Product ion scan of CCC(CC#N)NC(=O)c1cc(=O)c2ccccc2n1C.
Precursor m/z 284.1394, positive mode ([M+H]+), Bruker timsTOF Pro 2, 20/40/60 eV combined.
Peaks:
strong (>30%): 284.140 [C16H18N3O2+]
medium (5-30%): 117.058 [C8H7N+] 130.066 [C9H8N+] 144.045 [C9H6NO+] 158.060 [C10H8NO+] 159.068 [C10H9NO+] 160.076 [C10H10NO+] 171.056 [C10H7N2O+] 203.082 [C11H11N2O2+] 243.113 [C14H15N2O2+]
weak (<5%): 77.039 [C6H5+] 89.039 91.055 116.050 [C8H6N+] 131.050 132.080 [C9H10N+] 146.060 [C9H8NO+] 215.118 [C13H15N2O+]
